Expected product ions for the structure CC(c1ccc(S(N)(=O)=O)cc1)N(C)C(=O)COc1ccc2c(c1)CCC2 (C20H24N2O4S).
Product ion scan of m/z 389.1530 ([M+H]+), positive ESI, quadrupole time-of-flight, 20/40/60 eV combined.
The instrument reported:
MZ|I|ion
91.055|14|C7H7+
103.055|16|C8H7+
117.071|21|C9H9+
119.086|15|C9H11+
120.082|38|C8H10N+
121.066|16|C8H9O+
134.073|11|C9H10O+
135.081|13|C9H11O+
147.081|53|C10H11O+
184.043|39|C8H10NO2S+
206.118|100|C12H16NO2+
389.153|44|C20H25N2O4S+
Collision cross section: 205.3
